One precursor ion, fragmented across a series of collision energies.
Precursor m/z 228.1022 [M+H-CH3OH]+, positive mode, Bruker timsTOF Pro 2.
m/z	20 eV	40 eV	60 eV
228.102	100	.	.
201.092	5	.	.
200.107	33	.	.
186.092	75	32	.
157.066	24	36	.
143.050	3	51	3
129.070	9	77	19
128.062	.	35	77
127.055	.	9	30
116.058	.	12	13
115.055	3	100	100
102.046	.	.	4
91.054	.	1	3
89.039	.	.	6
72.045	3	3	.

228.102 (C14H14NO2+) is most intense at low collision energy but is overtaken by 115.055 (C9H7+) at high collision energy.
{"fragments": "200.107 C13H14NO+; 186.092 C12H12NO+; 157.066 C11H9O+; 143.050 C10H7O+; 129.070 C10H9+; 128.062 C10H8+; 127.055 C10H7+; 115.055 C9H7+", "formula": "C15H17NO3", "smiles": "COCCN1C(=O)CC2(CCc3ccccc32)C1=O"}
